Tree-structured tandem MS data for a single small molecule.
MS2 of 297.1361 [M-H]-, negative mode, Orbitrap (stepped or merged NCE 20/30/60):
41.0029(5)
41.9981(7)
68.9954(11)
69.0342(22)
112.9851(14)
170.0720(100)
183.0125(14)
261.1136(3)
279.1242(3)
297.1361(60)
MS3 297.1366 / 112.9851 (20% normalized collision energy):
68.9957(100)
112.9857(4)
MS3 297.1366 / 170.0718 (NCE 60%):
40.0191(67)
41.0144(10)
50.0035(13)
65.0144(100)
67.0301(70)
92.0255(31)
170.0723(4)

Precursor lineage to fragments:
C16H17N4O2-, minus C6H9NO2 gives C10H8N3-
- Chemical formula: C16H18N4O2
- Enter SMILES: NC(=O)C1(O)CCN(c2ccnc(-c3ccccc3)n2)CC1
- Annotated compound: 4-hydroxy-1-(2-phenylpyrimidin-4-yl)piperidine-4-carboxamide
